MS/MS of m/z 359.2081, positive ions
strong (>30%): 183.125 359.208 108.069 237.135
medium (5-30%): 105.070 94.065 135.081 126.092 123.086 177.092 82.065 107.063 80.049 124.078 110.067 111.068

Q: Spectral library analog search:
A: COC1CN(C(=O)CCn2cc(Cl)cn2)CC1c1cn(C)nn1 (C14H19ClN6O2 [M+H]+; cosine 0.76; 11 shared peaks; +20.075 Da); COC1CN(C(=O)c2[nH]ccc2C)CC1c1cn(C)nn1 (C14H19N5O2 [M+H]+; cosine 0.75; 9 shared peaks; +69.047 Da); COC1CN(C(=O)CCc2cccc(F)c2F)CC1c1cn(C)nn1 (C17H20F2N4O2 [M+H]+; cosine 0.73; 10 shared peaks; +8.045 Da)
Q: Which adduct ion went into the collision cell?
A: [M+H]+
Q: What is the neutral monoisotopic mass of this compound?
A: 358.2005
Q: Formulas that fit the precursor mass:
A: C19H26N4O3 (+0.9 ppm), C15H31FO8 (+1.5 ppm), C18H31ClN2O3 (-4.2 ppm), C11H31ClN8OS (-6.1 ppm), C14H24F2N8O (-9.2 ppm); 45 CHNOPSFCl formulas within 10 ppm
Q: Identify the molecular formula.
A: C19H26N4O3
Q: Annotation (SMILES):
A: COC1CN(C(=O)CCOc2cccc(C)c2C)CC1c1cn(C)nn1
Q: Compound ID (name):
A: 3-(2,3-dimethylphenoxy)-1-[(3S,4S)-3-methoxy-4-(1-methyl-1H-1,2,3-triazol-4-yl)pyrrolidin-1-yl]propan-1-one
Q: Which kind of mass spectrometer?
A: Bruker timsTOF Pro 2
Q: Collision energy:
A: stepped 20/40/60 eV
Q: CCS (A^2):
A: 190.0
